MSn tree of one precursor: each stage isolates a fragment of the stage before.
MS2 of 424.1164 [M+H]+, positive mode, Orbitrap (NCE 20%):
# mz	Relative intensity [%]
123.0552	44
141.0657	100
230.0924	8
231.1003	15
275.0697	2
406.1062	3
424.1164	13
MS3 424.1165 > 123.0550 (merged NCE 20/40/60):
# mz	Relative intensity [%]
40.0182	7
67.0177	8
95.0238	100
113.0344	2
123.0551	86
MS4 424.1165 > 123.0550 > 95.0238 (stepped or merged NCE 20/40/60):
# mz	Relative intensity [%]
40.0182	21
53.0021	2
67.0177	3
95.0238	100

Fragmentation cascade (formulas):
C21H19ClN5O3+ -(C15H12ClN3O2)-> C6H7N2O+ -(C2H4)-> C4H3N2O+
- Which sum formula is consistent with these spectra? C21H18ClN5O3
- Which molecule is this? N-(4-{[5-(4-CHLOROPHENYL)-1,3,4-OXADIAZOL-2-YL]METHOXY}PHENYL)-1-ETHYL-1H-PYRAZOLE-3-CARBOXAMIDE
- What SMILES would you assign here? CCn1ccc(C(=O)Nc2ccc(OCc3nnc(-c4ccc(Cl)cc4)o3)cc2)n1
